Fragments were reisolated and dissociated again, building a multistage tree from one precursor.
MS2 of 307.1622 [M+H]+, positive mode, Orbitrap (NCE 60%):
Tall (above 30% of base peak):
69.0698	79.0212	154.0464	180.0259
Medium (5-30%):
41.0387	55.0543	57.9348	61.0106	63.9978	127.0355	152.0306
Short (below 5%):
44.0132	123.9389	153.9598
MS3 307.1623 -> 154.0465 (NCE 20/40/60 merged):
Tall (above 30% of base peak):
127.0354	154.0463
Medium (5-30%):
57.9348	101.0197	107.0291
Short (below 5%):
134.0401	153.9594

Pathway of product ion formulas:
C17H21F2N2O+ -(C9H15NO)-> C8H6F2N+
Q: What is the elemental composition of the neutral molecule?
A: C17H20F2N2O
Q: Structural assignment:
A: CC1(C)CCC(NC(=O)c2cc3c(F)cc(F)cc3[nH]2)CC1
